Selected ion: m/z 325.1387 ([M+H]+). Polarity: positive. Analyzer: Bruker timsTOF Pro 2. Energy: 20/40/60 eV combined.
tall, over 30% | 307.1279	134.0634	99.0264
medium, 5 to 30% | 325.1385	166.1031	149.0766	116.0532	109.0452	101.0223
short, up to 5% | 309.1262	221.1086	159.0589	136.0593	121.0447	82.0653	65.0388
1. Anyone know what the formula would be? C16H21FN2O2S
2. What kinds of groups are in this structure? alcohol; urea; thioether; benzene ring; aryl fluoride
3. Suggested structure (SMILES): O=C(NCC1(O)CCSC1)NCC1(c2ccccc2F)CC1
